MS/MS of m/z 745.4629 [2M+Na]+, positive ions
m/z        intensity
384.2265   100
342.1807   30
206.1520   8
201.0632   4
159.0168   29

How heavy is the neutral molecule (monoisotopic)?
361.2365
Neutral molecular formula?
C20H31N3O3
Best-matching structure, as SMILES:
CC(C)Oc1ncccc1NC(=O)N1CCC(OCC2CCCC2)CC1
Which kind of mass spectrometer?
Bruker timsTOF Pro 2
CE:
60 eV
Collision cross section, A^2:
286.1
